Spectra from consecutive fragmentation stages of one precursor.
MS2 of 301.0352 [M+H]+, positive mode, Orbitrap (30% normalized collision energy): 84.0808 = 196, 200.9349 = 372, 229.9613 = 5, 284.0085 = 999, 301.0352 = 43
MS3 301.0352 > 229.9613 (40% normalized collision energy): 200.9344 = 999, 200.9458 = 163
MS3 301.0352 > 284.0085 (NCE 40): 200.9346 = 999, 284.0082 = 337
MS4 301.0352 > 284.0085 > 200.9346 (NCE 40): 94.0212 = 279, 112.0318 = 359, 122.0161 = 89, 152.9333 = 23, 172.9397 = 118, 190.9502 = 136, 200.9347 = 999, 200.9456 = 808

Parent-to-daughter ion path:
C12H15BrFN2O+ -(C4H9N)-> C8H6BrFNO+
C12H15BrFN2O+ -(H3N)-> C12H12BrFNO+ -(C5H9N)-> C7H3BrFO+
- Molecular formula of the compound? C12H14BrFN2O
- Which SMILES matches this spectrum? NCC1CCCN1C(=O)c1ccc(Br)cc1F
